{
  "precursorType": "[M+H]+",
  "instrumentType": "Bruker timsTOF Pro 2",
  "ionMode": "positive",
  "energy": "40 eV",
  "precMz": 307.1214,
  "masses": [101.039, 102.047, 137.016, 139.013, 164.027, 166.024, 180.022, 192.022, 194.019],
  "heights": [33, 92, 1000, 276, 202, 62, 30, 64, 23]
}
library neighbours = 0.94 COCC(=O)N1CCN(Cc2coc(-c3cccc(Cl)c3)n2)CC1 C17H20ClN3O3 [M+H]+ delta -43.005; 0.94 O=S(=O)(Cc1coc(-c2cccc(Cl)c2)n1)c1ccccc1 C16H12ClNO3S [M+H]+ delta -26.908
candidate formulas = C12H20FN2O4P (-1.1 ppm), C16H19ClN2O2 (+2.0 ppm), C13H19FO7 (+8.6 ppm); 44 CHNOPSFCl formulas within 10 ppm
formula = C16H19ClN2O2
fragments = 192.022 C10H7ClNO+; 180.022 C9H7ClNO+; 164.027 C9H7ClN+
rdbe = 8
smiles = OCCN(Cc1coc(-c2cccc(Cl)c2)n1)CC1CC1
name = 2-({[2-(3-chlorophenyl)-1,3-oxazol-4-yl]methyl}(cyclopropylmethyl)amino)ethan-1-ol
